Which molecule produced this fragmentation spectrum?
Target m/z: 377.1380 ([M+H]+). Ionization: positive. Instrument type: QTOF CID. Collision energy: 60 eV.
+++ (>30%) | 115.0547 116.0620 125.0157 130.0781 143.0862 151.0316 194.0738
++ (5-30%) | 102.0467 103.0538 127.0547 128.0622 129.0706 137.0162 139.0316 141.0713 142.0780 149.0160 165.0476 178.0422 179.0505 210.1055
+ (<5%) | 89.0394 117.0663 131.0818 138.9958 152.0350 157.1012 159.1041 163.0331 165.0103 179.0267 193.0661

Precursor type [M+H]+; M(neutral) = 377.1380 - 1.0073 = 376.1307 Da.
For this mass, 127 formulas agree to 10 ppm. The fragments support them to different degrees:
C10H21N10O2PS 0.0 ppm, 100%
C13H18F2N6O5 +0.1 ppm, 100%
C18H21ClN4O3 +1.3 ppm, 100%
C17H21N4O4P +1.8 ppm, 100%
C16H20N6O3S -2.8 ppm, 100%
Coverage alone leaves C18H21ClN4O3 and C13H18F2N6O5 tied. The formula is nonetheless C18H21ClN4O3 (+1.3 ppm, RDBE 10).
Major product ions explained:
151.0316 C9H8Cl+, loss of C9H14N4O3
143.0862 C11H11+, loss of C7H11ClN4O3
125.0157 C7H6Cl+, loss of C11H16N4O3; chlorobenzyl
116.0620 C9H8+, loss of C9H14ClN4O3
115.0547 C9H7+, loss of C9H15ClN4O3
Hence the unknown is CC1(c2ccc(Cl)cc2)CCN(C(=O)NCc2cc(C(N)=O)no2)CC1, corresponding to C18H21ClN4O3.
